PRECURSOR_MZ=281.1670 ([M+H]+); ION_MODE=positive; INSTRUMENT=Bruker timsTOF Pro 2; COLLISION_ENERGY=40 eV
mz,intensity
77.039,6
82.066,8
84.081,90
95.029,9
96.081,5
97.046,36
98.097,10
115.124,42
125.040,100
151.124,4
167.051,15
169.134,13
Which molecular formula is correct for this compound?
C15H21FN2O2
Annotation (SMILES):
CNCC1CCN(C(=O)CCOc2ccccc2F)C1
